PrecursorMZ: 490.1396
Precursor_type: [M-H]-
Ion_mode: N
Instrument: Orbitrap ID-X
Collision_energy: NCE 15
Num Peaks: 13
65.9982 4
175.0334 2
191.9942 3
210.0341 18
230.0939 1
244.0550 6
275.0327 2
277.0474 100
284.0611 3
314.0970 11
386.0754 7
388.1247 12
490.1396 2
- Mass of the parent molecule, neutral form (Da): 491.1450
- Formula, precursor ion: C25H24N5O2S2-
- Determine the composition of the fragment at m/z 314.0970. C16H16N3O2S-
- From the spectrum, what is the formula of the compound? C25H25N5O2S2
- Inferred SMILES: CCC(Sc1nc(=O)cc(N)n1CCc1ccccc1)C(=O)Nc1nc(-c2ccccc2)cs1
